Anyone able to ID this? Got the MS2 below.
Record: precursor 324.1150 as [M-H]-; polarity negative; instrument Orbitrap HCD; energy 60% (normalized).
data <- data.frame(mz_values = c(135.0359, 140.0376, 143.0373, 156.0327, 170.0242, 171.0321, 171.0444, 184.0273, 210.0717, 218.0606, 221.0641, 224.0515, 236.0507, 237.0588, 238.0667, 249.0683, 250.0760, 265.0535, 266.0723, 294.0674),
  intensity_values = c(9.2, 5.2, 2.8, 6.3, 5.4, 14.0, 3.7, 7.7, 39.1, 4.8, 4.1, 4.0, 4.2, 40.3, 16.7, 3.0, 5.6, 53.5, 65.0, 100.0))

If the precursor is [M-H]-, then M = 324.1150 + 1.0073 = 325.1223 Da.
Even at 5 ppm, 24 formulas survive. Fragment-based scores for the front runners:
C8H14F3N9O2 +0.1 ppm, 95%
C10H17F6N3O2 -0.7 ppm, 83%
C11H24N3O4PS -0.7 ppm, 87%
C18H16FN3O2 -1.2 ppm, 98%
C9H18F2N7O2P -1.5 ppm, 98%
Rather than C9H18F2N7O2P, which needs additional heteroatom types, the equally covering C18H16FN3O2 is selected (-1.2 ppm, RDBE 12).
Annotated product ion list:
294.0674 C16H9FN3O2-, loss of C2H6
140.0376 C9H4N2-, loss of C9H11FNO2
Class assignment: Phenol ethers / Anisoles
Record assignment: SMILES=COc1cc2c(cc1OC)-c1[nH]nc(Nc3cccc(F)c3)c1C2; formula=C18H16FN3O2
